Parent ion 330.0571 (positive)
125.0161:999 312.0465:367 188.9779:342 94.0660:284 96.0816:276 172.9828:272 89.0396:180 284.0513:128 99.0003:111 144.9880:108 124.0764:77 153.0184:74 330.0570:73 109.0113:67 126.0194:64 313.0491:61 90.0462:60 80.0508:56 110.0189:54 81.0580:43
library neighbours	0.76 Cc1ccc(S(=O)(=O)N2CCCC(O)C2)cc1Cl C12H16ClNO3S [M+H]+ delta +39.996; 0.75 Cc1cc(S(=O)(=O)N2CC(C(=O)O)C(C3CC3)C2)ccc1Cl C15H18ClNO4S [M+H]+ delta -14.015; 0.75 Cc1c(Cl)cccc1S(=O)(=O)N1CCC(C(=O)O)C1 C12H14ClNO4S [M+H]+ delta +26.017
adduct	[M+H]+
candidate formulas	C14H16ClNO4S (+2.9 ppm), C14H17Cl2N3S (-6.7 ppm), C15H11N3O4S (+8.5 ppm); 84 CHNOPSFCl formulas within 10 ppm
formula	C14H16ClNO4S
fragments	312.0465 C14H15ClNO3S+, 284.0513 C13H15ClNO2S+, 188.9779 C7H6ClO2S+, 172.9828 C7H6ClOS+, 125.0161 C7H6Cl+, 96.0816 C6H10N+, 94.0660 C6H8N+, 89.0396 C7H5+
diagnostic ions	125.0161 = chlorobenzyl
rdbe	7
groups	carboxylic acid, sulfonamide, benzene ring, pyrrolidine, aryl chloride
smiles	Cc1cc(Cl)ccc1S(=O)(=O)N1CC2CC1(C(=O)O)C2C
instrument	Bruker timsTOF Pro 2
collision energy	stepped 20/40/60 eV
ccs	165.1
